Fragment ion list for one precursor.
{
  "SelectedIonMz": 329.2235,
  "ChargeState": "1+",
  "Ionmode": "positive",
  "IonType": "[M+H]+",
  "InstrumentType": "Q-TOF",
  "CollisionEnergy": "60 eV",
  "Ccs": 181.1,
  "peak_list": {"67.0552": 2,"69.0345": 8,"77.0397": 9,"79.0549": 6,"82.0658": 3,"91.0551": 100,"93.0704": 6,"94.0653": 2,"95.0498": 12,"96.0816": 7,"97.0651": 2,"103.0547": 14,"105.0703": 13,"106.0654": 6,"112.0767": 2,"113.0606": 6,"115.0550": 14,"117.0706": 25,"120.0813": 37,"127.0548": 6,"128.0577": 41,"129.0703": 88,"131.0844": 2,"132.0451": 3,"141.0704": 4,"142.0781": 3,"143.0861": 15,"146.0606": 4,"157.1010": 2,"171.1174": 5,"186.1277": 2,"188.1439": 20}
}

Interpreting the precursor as [M+H]+ gives M = 329.2235 - 1.0073, i.e. 328.2162 Da.
For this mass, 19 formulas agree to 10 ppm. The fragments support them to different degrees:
C11H30FN6O2P +3.2 ppm, 42%
C20H28N2O2 +3.5 ppm, 63%
C25H28 -8.8 ppm, 43%
Second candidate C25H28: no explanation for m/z 120.0813. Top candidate C20H28N2O2: C8H10N+.
The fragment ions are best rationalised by C20H28N2O2 (delta +3.5 ppm, RDBE 8).
Product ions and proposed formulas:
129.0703 C10H9+, loss of C10H20N2O2
128.0577 C5H8N2O2+, loss of C15H21
120.0813 C8H10N+, loss of C12H19NO2
117.0706 C9H9+, loss of C11H20N2O2
91.0551 C7H7+, loss of C13H22N2O2; benzyl/tropylium
Result: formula C20H28N2O2, SMILES NCC(C(=O)N1CC(c2ccccc2)C2CCCC21)C1CCOC1
